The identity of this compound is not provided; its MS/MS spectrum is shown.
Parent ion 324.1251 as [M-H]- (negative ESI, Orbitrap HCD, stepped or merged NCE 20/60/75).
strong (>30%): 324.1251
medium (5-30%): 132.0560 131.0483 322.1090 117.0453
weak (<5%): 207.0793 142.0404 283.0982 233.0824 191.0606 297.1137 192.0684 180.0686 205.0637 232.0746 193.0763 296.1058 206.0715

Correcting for [M-H]-, the parent compound comes out at 324.1251 + 1.0073 = 325.1324 Da.
Even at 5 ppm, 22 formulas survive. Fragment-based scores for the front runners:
C12H16F5N5 -0.6 ppm, 92%
C20H15N5 -1.1 ppm, 100%
C17H16FN5O -4.7 ppm, 100%
Equal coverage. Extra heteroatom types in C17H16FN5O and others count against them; C20H15N5 stands (-1.1 ppm, RDBE 16).
Can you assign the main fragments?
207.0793 C13H9N3-, loss of C7H5N2
191.0606 C13H7N2-, loss of C7H7N3
132.0560 C7H6N3-, loss of C13H8N2
131.0483 C7H5N3-, loss of C13H9N2
117.0453 C7H5N2-, loss of C13H9N3
Fragment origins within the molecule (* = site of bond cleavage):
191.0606 *c1cccc(-c2nc3ccccc3[nH]2)c1
132.0560 *Nc1nc2ccccc2[nH]1
131.0483 *Nc1nc2ccccc2[nH]1
Correct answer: c1cc(Nc2nc3ccccc3[nH]2)cc(-c2nc3ccccc3[nH]2)c1 with formula C20H15N5
